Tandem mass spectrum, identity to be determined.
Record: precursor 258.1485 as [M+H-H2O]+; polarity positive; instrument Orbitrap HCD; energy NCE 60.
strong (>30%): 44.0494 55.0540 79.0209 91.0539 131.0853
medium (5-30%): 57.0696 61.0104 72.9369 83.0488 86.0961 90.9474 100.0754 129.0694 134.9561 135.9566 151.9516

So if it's [M+H-H2O]+, the molecule itself is 258.1485 + 17.0033 = 275.1518 Da.
Candidates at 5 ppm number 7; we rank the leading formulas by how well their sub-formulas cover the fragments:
C16H21NO3 -1.3 ppm, 79%
C9H18FN7O2 +4.3 ppm, 79%
C10H22N5O2P +2.5 ppm, 77%
Fragment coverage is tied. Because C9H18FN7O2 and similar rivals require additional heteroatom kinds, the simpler C16H21NO3 is chosen (-1.3 ppm; RDBE 7).
My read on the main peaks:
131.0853 C10H11+, loss of C6H9NO2
91.0539 C7H7+, loss of C9H13NO2; benzyl/tropylium
83.0488 C5H7O+, loss of C11H13NO
55.0540 C4H7+, loss of C12H13NO2
44.0494 C2H6N+, loss of C14H14O2
Substructure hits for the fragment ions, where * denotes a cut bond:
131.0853 *C1CCc2ccccc2C1
83.0488 *C(=O)C(C)C(*)C
55.0540 *C(C)C(*)C
Identified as CC(NC(=O)C1CCc2ccccc2C1)C(C)C(=O)O (molecular formula C16H21NO3).
